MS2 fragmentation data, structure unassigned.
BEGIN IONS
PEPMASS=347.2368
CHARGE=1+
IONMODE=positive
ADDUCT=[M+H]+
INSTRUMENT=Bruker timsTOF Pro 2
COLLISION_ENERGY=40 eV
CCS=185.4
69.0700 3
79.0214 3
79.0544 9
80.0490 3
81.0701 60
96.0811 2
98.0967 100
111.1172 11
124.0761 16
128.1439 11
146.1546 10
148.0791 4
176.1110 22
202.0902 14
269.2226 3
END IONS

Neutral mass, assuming [M+H]+: 347.2368 - 1.0073 = 346.2295 Da.
Accurate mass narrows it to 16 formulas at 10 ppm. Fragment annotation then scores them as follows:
C15H28F2N6O +0.7 ppm, 89%
C17H34N2O3S +1.5 ppm, 97%
C13H30N8OS +9.2 ppm, 93%
C14H30N6O4 -9.6 ppm, 83%
The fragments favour C17H34N2O3S (+1.5 ppm; RDBE 2).
Fragment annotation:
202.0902 C9H16NO2S+, loss of C8H19NO
176.1110 C8H18NOS+, loss of C9H17NO2
128.1439 C8H18N+, loss of C9H17NO3S
124.0761 C7H10NO+, loss of C10H25NO2S
111.1172 C8H15+, loss of C9H20N2O3S
98.0967 C6H12N+, loss of C11H23NO3S
81.0701 C6H9+, loss of C11H26N2O3S
Pieces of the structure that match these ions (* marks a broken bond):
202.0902 *C(=O)NC1CCCCC1S(=O)CC
176.1110 *NC1CCCCC1S(=O)CC
128.1439 *NCC(C)(C)C(*)C(C)C
124.0761 *C(=O)NC1CCCCC1*
This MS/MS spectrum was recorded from CCS(=O)C1CCCCC1NC(=O)NCC(C)(C)C(O)C(C)C, which has the formula C17H34N2O3S.
